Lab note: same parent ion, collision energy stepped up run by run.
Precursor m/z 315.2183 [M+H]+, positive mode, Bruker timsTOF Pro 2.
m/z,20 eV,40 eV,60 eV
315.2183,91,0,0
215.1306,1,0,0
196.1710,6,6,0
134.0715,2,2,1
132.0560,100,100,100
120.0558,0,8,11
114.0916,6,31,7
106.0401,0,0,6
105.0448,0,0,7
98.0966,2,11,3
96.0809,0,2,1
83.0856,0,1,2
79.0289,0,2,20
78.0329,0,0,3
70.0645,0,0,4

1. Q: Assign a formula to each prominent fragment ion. 132.0560 C7H6N3+, 120.0558 C6H6N3+, 114.0916 C6H12NO+, 98.0966 C6H12N+
2. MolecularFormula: C18H26N4O
3. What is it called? 4-(cyclohexyloxy)-1-({imidazo[1,2-a]pyrazin-3-yl}methyl)piperidine
4. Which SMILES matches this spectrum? C1CCCCC1OC1CCN(Cc2cnc3cnccn23)CC1
